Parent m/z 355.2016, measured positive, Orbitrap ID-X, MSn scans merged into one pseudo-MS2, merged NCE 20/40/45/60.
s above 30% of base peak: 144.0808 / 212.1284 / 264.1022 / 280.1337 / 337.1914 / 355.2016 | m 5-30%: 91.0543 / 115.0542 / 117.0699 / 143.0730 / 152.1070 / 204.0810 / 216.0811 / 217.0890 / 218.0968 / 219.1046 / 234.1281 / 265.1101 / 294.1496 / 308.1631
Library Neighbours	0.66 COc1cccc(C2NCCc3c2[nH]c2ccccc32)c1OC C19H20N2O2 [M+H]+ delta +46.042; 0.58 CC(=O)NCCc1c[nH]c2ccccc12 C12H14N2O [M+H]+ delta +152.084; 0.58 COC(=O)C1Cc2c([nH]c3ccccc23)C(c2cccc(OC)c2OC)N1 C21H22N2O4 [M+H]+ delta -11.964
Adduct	[M+H]+
Candidate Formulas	C21H26N2O3 (-0.1 ppm), C14H32ClN4O2P (-2.3 ppm), C16H26F4N2O2 (+3.6 ppm); 21 CHNOPSFCl formulas within 5 ppm
Formula	C21H26N2O3
Class	Eburnan-type alkaloids
Groups	ester; alcohol; methoxy; tertiary amine; benzene ring; indole; piperidine
Smiles	CCC12CCCN3CCc4c(n(c5ccccc45)C(O)(C(=O)OC)C1)C32
Name	vincamine
